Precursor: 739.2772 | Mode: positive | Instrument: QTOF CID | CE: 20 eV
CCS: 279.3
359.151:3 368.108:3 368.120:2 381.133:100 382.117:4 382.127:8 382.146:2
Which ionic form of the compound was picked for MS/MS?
[2M+Na]+
Best-fit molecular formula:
C21H18N4O2
Can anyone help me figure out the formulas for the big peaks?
381.133 C21H18N4NaO2+
